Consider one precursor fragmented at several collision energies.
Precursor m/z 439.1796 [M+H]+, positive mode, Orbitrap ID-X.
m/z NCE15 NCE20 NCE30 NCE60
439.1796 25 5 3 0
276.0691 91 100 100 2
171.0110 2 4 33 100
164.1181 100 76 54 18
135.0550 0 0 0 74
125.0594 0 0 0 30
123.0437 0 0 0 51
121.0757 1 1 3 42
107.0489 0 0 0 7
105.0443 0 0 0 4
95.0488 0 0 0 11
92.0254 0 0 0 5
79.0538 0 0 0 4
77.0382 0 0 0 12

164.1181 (C9H14N3+) is most intense at low collision energy but is overtaken by 171.0110 (C7H7O3S+) at high collision energy.
- Peak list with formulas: 276.0691 C14H14NO3S+, 171.0110 C7H7O3S+, 164.1181 C9H14N3+, 121.0757 C7H9N2+, 95.0488 C6H7O+, 77.0382 C6H5+
- What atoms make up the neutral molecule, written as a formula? C23H26N4O3S
- Canonical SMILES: COc1ccc(S(=O)(=O)Nc2ccc(CN3CCN(c4ccccn4)CC3)cc2)cc1
